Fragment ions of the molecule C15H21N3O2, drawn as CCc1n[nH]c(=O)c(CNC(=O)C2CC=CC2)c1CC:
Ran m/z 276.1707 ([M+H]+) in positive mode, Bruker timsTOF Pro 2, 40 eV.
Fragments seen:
strong (>30%): 137.1078 [C8H13N2+] 165.1029 [C9H13N2O+]
medium (5-30%): 67.0546 [C5H7+] 82.0655 [C5H8N+] 92.0497 [C6H6N+] 94.0654 [C6H8N+] 109.0765 [C6H9N2+] 110.0605 [C6H8NO+]
CCS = 165.6
